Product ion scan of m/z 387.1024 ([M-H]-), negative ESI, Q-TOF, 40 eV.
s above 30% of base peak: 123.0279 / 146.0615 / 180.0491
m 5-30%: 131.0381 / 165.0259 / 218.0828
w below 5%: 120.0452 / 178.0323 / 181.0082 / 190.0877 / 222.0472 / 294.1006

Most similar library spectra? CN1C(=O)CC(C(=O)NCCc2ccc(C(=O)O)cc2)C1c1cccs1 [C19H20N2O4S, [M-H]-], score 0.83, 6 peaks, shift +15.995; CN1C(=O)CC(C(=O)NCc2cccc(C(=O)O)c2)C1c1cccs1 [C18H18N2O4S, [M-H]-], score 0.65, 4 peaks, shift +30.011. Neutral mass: 388.1093. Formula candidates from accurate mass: C19H20N2O5S (+1.0 ppm), C17H22F2N2O2S2 (+1.5 ppm), C18H21N4O2PS (-6.7 ppm), C16H16N6O6 (-8.9 ppm); 163 CHNOPSFCl formulas within 10 ppm. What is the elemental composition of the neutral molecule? C19H20N2O5S. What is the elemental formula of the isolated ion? C19H19N2O5S-. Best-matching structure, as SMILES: COc1ccc(CNC(=O)C2CC(=O)N(C)C2c2cccs2)cc1C(=O)O.
